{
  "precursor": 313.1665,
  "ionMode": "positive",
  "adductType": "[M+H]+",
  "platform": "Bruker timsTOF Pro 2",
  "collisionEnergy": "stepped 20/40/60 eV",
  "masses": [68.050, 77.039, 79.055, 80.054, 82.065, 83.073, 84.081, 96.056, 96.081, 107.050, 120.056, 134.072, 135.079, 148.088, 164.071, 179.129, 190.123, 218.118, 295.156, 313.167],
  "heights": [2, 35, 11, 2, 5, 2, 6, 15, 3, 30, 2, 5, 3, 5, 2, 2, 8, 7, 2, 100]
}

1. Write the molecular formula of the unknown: C17H20N4O2
2. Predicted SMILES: O=C(COc1ccccc1)N1CCC(Nc2cccnn2)CC1
